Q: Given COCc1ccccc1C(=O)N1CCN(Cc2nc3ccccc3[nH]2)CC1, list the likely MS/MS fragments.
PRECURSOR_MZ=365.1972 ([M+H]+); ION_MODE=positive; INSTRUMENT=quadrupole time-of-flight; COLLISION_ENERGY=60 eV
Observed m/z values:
172.0766 [3]
160.0763 [4]
149.0604 [72]
131.0613 [20]
128.0500 [4]
119.0499 [84]
104.0506 [6]
91.0553 [100]
